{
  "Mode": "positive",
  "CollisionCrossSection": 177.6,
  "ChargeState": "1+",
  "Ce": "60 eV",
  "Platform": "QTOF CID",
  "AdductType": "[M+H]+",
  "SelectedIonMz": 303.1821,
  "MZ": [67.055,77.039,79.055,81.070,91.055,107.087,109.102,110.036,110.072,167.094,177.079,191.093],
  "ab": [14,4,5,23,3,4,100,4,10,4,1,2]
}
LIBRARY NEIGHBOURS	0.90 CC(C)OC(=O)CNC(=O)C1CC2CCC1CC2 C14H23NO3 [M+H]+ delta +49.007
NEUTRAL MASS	302.1743
FORMULA	C16H22N4O2
FRAGMENTS	167.094 C7H11N4O+; 110.072 C5H8N3+; 110.036 C4H4N3O+; 109.102 C8H13+; 107.087 C8H11+; 81.070 C6H9+; 79.055 C6H7+; 67.055 C5H7+
GROUPS	amide, lactam, pyrazole
NAME	2-methyl-N-{5-methyl-4-oxo-4H,5H,6H,7H-pyrazolo[1,5-a]pyrazin-2-yl}bicyclo[2.2.1]heptane-2-carboxamide
SMILES	CN1CCn2nc(NC(=O)C3(C)CC4CCC3C4)cc2C1=O
